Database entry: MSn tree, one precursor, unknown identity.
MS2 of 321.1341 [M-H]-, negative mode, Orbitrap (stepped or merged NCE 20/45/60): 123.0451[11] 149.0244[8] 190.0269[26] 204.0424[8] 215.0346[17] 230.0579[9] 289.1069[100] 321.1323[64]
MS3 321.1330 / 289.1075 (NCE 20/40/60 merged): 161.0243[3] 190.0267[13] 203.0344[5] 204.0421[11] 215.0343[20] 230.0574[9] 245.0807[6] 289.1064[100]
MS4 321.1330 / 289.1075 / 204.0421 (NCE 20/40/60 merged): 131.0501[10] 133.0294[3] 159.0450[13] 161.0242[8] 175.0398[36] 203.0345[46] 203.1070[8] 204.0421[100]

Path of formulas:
C17H21O6-, minus CH4O gives C16H17O5-
- Identify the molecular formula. C17H22O6
- Biosynthetic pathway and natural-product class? Polyketides; Macrolides
- What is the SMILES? COC1CCCC(C)OC(=O)Cc2cc(O)cc(O)c2C(=O)C1
- Substance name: 11-beta-methoxycurvularin
